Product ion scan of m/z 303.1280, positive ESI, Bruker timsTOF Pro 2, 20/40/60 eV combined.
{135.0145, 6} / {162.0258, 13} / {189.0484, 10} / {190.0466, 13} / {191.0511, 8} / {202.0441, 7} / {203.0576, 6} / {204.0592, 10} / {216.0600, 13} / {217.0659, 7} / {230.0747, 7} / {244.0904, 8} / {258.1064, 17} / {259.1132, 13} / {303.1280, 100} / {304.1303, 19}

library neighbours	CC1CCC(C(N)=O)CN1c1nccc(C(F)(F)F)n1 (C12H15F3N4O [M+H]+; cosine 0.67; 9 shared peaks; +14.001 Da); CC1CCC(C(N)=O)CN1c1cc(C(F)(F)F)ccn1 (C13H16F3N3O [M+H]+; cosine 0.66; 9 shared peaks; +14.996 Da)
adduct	[M+H]+
candidate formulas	C10H21F2N2O4P (+0.1 ppm), C15H18N4OS (+2.0 ppm), C13H25Cl2FO2 (-2.8 ppm), C13H23N2O2PS (-3.5 ppm), C9H21Cl2FN6 (+6.1 ppm); 40 CHNOPSFCl formulas within 10 ppm
formula	C15H18N4OS
fragments	259.1132 C14H17N3S+, 258.1064 C14H16N3S+, 244.0904 C13H14N3S+, 230.0747 C12H12N3S+, 216.0600 C11H10N3S+, 204.0592 C10H10N3S+, 189.0484 C10H9N2S+, 162.0258 C8H6N2S+
neutral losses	CH3NO (formamide (or NH3 + CO)) to 258.1064
groups	amide, piperidine, thiophene, pyrimidine
smiles	C1C(C)CCN(c2cc(-c3cccs3)ncn2)C1C(N)=O
